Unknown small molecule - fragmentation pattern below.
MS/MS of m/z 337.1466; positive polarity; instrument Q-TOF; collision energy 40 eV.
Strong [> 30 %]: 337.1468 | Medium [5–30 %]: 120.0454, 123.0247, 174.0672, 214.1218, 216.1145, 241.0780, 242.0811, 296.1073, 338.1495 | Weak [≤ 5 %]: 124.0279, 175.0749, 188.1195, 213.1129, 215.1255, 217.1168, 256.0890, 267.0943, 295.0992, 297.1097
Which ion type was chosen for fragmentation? [M+H]+. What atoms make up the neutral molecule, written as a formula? C19H17FN4O. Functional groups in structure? amide, benzene ring, aryl fluoride. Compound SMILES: O=C(Nc1ccc(-c2nnc3n2CCCC3)cc1)c1ccccc1F.
